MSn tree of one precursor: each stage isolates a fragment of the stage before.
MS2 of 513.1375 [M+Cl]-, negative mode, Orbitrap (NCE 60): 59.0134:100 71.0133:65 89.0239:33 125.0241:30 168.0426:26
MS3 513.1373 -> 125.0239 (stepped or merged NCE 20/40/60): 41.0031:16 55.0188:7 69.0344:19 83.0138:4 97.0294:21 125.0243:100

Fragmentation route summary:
C20H30ClO13- -(C14H25ClO10)-> C6H5O3-
Molecular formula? C20H30O13. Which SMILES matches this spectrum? COc1cc(OC2OC(COC3OCC(O)C(O)C3O)C(O)C(O)C2O)cc(OC)c1OC.
